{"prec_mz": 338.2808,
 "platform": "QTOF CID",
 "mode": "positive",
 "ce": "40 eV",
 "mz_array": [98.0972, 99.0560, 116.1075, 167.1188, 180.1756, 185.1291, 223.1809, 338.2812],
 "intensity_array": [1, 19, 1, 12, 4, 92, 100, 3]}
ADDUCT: [M+H]+
FORMULA: C19H35N3O2
SMILES: CC1(O)CCN(C(=O)NCCN2CCC3(CCCCC3)CC2)CC1
